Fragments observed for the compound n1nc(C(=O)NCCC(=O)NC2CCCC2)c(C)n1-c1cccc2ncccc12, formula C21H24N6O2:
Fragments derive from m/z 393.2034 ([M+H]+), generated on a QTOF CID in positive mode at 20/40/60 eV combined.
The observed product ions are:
209.0722 100
171.0567 68
183.0938 46
181.0771 27
128.0506 16 [C9H6N+]
226.0985 14
365.1982 14
210.0805 13 [C11H8N5+]
238.0983 12
308.1145 10 [C16H14N5O2+]
393.2047 8 [C21H25N6O2+]
169.0769 8
168.0691 7
280.1093 4
154.0660 4
140.1080 4 [C8H14NO+]
266.1042 4 [C14H12N5O+]
